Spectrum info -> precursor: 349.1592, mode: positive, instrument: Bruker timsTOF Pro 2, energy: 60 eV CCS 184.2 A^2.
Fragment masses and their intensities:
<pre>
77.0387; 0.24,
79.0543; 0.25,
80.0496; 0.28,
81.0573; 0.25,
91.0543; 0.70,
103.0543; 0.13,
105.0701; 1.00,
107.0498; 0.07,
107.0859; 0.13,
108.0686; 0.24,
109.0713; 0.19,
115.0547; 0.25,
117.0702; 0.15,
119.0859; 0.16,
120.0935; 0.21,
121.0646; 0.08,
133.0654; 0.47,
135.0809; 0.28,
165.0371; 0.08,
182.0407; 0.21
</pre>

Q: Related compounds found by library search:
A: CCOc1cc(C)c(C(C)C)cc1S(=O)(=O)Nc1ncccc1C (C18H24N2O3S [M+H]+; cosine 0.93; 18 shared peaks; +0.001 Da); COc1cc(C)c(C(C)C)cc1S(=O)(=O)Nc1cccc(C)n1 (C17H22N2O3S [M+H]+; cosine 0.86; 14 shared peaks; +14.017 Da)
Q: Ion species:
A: [M+H]+
Q: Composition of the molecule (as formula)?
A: C18H24N2O3S
Q: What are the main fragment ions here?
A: 135.0809 C9H11O+; 133.0654 C9H9O+; 105.0701 C8H9+; 91.0543 C7H7+; 80.0496 C5H6N+
Q: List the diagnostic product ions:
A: 91.0543 = benzyl/tropylium, 77.0387 = phenyl
Q: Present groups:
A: sulfonamide, benzene ring, pyridine
Q: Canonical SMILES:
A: CCOc1cc(C)c(C(C)C)cc1S(=O)(=O)Nc1cccc(C)n1
Q: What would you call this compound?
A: 2-ethoxy-4-methyl-N-(6-methylpyridin-2-yl)-5-(propan-2-yl)benzene-1-sulfonamide
